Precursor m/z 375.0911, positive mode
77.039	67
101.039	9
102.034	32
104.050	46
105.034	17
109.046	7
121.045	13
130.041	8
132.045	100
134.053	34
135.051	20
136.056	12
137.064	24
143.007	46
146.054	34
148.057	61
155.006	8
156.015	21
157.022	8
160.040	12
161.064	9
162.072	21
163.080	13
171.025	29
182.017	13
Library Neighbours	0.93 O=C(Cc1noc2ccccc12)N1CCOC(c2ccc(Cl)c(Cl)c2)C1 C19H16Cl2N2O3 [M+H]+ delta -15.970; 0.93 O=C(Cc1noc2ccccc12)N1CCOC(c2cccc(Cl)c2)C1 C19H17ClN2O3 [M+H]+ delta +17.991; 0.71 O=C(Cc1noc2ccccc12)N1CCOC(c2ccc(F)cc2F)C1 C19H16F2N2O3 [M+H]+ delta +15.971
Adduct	[M+H]+
Formula	C19H16ClFN2O3
Name	2-(1,2-benzoxazol-3-yl)-1-[2-(3-chloro-4-fluorophenyl)morpholin-4-yl]ethan-1-one
Smiles	O=C(Cc1noc2ccccc12)N1CCOC(c2ccc(F)c(Cl)c2)C1
Instrument	Bruker timsTOF Pro 2
Collision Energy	60 eV
Ccs	187.7
